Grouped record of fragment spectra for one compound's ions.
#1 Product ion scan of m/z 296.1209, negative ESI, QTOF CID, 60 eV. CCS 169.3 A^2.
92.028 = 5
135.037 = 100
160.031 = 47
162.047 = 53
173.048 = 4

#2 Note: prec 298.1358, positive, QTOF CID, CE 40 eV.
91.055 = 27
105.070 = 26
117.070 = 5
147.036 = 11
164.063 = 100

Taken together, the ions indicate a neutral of 297.1282 from 296.1209 as [M-H]-; 297.1285 from 298.1358 as [M+H]+.
Formula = C17H16FN3O
Fragments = from the [M+H]+ precursor, 164.063 C8H7FN3+; 147.036 C8H4FN2+; 117.070 C9H9+; 105.070 C8H9+; 91.055 C7H7+
Smiles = OCCC(Nc1ncnc2ccc(F)cc12)c1ccccc1
